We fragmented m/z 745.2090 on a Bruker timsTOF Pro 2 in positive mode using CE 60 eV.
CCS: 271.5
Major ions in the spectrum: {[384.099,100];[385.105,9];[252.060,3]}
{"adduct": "[2M+Na]+", "formula": "C17H19N3O4S", "fragments": "384.099 C17H19N3NaO4S+", "groups": "sulfonamide; benzene ring; pyridine", "smiles": "CCN(CC)S(=O)(=O)c1ccc(=O)n(Cc2nc3ccccc3o2)c1", "name": "1-[(1,3-benzoxazol-2-yl)methyl]-N,N-diethyl-6-oxo-1,6-dihydropyridine-3-sulfonamide"}
